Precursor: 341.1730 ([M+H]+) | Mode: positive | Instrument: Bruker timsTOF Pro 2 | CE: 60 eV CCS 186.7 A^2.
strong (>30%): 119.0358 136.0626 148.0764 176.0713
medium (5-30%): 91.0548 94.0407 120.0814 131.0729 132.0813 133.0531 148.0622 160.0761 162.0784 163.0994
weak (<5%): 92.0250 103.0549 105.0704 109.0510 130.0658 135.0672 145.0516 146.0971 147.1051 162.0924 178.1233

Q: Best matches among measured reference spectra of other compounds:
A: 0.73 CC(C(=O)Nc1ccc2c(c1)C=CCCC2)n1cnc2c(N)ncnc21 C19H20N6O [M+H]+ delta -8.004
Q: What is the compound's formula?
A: C17H20N6O2
Q: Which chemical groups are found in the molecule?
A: amide, methoxy, benzene ring, imidazole, pyrimidine
Q: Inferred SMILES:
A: COc1c(C)ccc(NC(=O)C(C)n2cnc3c(N)ncnc32)c1C
